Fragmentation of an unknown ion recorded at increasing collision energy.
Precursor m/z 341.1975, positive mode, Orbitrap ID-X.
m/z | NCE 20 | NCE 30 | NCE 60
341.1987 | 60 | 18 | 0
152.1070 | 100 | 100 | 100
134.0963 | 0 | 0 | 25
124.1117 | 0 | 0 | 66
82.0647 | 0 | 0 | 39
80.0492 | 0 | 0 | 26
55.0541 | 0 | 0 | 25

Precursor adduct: [M+H]+. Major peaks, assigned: 152.1070 C9H14NO+; 134.0963 C9H12N+; 124.1117 C8H14N+; 82.0647 C5H8N+; 80.0492 C5H6N+; 55.0541 C4H7+. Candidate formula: C19H24N4O2. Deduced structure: CNC(=O)c1cc2cc(NC(=O)C3CCN(C4CC4)CC3)ccc2[nH]1.
